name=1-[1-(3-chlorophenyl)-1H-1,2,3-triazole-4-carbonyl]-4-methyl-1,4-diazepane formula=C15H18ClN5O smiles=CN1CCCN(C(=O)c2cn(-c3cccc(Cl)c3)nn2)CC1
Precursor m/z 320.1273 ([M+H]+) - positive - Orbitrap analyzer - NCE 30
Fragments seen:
mz,intensity
58.0648,12
70.0648,7
72.0803,3
82.0647,3
84.0803,7
96.0804,6
98.0835,4
113.0706,34
113.1070,78
115.1227,5
165.1022,2
178.0054,15
178.0422,6
180.0211,100
180.0578,3
263.0698,2
278.1050,4
320.1252,13
